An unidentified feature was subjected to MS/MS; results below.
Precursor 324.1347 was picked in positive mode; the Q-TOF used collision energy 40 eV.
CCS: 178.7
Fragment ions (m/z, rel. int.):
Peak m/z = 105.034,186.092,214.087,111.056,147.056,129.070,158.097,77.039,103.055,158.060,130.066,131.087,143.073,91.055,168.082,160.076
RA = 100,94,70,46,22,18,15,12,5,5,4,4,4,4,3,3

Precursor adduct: [M+H]+
Monoisotopic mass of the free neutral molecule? 323.1270
Assign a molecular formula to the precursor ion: C18H18N3O3+
What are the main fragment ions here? 214.087 C13H12NO2+; 186.092 C12H12NO+; 111.056 C5H7N2O+
The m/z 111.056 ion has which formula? C5H7N2O+
Fragment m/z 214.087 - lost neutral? C5H6N2O
Characteristic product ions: 77.039 = phenyl
What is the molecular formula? C18H17N3O3
Double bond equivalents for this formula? 12
Functional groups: amide; phenol; benzene ring; pyridine
What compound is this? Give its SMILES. O=C(CCCc1ncc(-c2ccccc2)o1)Nc1cnccc1O
